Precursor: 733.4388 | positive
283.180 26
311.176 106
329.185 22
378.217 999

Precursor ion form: [2M+Na]+. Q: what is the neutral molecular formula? C21H29N3O2. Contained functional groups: amide; aniline nitrogen; benzene ring; piperazine. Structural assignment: CC(=O)N1CCN(c2ccccc2CNC(=O)C2CC23CCCC3)CC1. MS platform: Bruker timsTOF Pro 2. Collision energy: 40 eV. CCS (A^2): 272.5.
